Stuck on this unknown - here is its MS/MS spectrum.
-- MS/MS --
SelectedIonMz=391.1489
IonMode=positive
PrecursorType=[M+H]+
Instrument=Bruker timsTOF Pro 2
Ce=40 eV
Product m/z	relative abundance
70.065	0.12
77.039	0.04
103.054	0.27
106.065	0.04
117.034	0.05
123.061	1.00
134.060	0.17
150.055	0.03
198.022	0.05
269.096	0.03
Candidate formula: C20H23FN2O3S
Which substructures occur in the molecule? amide; sulfonamide; benzene ring; pyrrolidine; aryl fluoride
Please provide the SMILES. O=S(=O)(c1ccc(C)c(C(=O)NC(C)c2ccc(F)cc2)c1)N1CCCC1
